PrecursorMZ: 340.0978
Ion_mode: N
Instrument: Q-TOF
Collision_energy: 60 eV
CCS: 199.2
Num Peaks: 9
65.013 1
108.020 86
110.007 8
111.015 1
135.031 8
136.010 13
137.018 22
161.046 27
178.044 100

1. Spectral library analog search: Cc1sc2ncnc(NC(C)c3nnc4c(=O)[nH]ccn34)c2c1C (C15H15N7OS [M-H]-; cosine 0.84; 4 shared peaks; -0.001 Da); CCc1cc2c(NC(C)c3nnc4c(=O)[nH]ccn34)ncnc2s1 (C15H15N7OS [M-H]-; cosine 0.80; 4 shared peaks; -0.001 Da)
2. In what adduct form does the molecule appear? [M-H]-
3. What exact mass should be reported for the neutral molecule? 341.1059
4. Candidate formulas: C12H13F2N7O3 (+0.8 ppm), C15H15N7OS (-2.4 ppm), C12H22ClFN3O3P (-6.0 ppm), C13H20N5O2PS (-7.2 ppm), C10H21ClN5O4P (+9.1 ppm); 75 CHNOPSFCl formulas within 10 ppm
5. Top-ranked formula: C15H15N7OS
6. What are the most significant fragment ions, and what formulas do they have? 178.044 C8H8N3S-, 161.046 C7H5N4O-, 135.031 C5H3N4O-
7. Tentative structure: Cc1nc(NC(C)c2nnc3c(=O)[nH]ccn23)c2c(C)csc2n1
